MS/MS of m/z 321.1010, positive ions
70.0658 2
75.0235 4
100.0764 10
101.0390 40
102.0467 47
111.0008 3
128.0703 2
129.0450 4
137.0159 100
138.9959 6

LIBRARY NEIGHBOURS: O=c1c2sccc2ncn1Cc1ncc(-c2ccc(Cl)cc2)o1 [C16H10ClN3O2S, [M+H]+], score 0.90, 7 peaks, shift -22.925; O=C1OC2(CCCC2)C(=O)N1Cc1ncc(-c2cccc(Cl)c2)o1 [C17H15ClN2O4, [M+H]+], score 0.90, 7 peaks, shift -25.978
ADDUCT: [M+H]+
NEUTRAL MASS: 320.0928
FORMULA: C16H17ClN2O3
FRAGMENTS: 100.0764 C5H10NO+, 75.0235 C6H3+
RDBE: 9
SMILES: c1cc(Cl)ccc1-c1oc(CN2CCCC2C(=O)O)nc1C
NAME: 1-{[5-(4-chlorophenyl)-4-methyl-1,3-oxazol-2-yl]methyl}pyrrolidine-2-carboxylic acid
INSTRUMENT: Bruker timsTOF Pro 2
COLLISION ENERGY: 60 eV
CCS: 175.8
